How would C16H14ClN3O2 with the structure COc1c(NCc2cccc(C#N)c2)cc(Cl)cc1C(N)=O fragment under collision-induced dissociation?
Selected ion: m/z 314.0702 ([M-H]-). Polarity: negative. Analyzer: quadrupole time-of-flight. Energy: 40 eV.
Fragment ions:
- 263.070: 100 (C15H9N3O2-)
- 117.021: 33
- 219.056: 25 (C14H7N2O-)
- 220.064: 23
- 160.028: 22
- 102.036: 19 (C7H4N-)
- 161.036: 14 (C8H5N2O2-)
- 135.033: 12
- 191.061: 11
- 141.046: 9
- 262.064: 7
- 190.054: 7
- 197.011: 6 (C8H6ClN2O2-)
- 127.030: 5
- 89.028: 5
- 144.009: 4 (C8H2NO2-)
- 298.039: 4 (C15H9ClN3O2-)
- 151.991: 3 (C7H3ClNO-)
- 244.053: 3 (C14H11ClNO-)
- 234.066: 3 (C14H8N3O-)
